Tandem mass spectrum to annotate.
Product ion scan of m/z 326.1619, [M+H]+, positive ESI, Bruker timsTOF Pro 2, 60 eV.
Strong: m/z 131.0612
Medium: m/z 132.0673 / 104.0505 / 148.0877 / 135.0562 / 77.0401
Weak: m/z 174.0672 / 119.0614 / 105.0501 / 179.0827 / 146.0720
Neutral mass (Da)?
325.1539
Annotate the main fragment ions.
148.0877 C8H10N3+, 135.0562 C7H7N2O+, 131.0612 C8H7N2+
What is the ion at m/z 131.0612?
C8H7N2+
Neutral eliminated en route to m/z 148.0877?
C9H10N2O2
What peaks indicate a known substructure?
77.0401 = phenyl
What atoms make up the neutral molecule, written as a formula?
C17H19N5O2
Compute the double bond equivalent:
11
Structure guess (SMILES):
CC1Cc2c(C(=O)NCc3ccc4[nH]cnc4c3)n[nH]c2C(C)O1
